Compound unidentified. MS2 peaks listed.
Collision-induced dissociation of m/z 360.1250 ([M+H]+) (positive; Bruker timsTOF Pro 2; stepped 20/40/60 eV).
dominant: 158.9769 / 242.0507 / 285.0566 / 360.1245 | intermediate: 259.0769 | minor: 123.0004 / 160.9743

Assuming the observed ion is [M+H]+, M is 360.1250 - 1.0073 = 359.1177 Da.
Formula: C16H23Cl2N3O2, +2.8 ppm, RDBE 6 (one of 87 candidates at 10 ppm).
Subformula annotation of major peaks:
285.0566 C13H15Cl2N2O+, loss of C3H9NO
259.0769 C12H17Cl2N2+, loss of C4H7NO2
242.0507 C12H14Cl2N+, loss of C4H10N2O2
158.9769 C7H5Cl2+, loss of C9H19N3O2
123.0004 C7H4Cl+, loss of C9H20ClN3O2
Our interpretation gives 1-{1-[(3,4-dichlorophenyl)methyl]piperidin-4-yl}-3-(1-hydroxypropan-2-yl)urea (C16H23Cl2N3O2): CC(CO)NC(=O)NC1CCN(Cc2ccc(Cl)c(Cl)c2)CC1
